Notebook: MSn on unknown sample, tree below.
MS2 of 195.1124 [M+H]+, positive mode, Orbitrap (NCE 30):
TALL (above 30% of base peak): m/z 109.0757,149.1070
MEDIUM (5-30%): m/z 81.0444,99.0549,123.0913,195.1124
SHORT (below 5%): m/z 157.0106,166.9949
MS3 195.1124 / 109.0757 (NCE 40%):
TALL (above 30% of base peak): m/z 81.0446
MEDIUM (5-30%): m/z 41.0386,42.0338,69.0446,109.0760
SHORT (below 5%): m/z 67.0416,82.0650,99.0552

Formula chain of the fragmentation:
C10H15N2O2+, minus C4H6O2 gives C6H9N2+
Assigned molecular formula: C10H14N2O2. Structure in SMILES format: C1CCCC(c2cc(C(=O)O)n[nH]2)C1.
